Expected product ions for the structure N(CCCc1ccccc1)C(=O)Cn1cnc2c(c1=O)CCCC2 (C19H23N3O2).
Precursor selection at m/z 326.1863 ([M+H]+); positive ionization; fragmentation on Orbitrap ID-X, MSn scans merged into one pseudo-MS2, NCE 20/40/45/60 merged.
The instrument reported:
ABUNDANT (over 30%): 151.0865 [C8H11N2O+] 95.0603 [C5H7N2+]
LESS ABUNDANT (5 to 30%): 326.1868 [C19H24N3O2+] 133.0759 [C8H9N2+] 105.0697 [C8H9+] 68.0494 [C4H6N+] 191.0814 [C10H11N2O2+] 79.0541 [C6H7+] 96.0807 51.0229 131.0603 [C8H7N2+] 77.0385 [C6H5+] 124.0756 78.0338 [C5H4N+] 123.0552 [C6H7N2O+]
LOW ABUNDANCE (up to 5%): 163.0865 [C9H11N2O+]
